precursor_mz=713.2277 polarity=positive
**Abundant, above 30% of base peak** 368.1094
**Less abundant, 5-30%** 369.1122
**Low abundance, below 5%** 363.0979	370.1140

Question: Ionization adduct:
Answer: [2M+Na]+
Question: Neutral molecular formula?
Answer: C16H18F3NO4
Question: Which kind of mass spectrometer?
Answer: Bruker timsTOF Pro 2
Question: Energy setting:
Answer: 40 eV
Question: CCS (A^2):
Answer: 250.4
